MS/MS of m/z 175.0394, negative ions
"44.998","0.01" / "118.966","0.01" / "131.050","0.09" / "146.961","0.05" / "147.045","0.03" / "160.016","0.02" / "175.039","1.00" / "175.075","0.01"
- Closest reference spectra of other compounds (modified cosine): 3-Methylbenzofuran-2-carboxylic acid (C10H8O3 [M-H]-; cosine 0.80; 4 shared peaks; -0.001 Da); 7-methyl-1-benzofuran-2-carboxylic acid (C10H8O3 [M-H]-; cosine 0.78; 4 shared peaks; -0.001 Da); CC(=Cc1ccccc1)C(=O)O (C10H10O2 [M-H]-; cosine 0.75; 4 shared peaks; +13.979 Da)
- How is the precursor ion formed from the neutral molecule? [M-H]-
- Formula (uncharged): C10H8O3
- Ion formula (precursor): C10H7O3-
- State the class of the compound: Hydroxycoumarins
- Tentative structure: Cc1cc(=O)oc2ccc(O)cc12
- Library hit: 6-Hydroxy-4-methylcoumarin
- MS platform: Orbitrap ID-X
- CE: NCE 20%
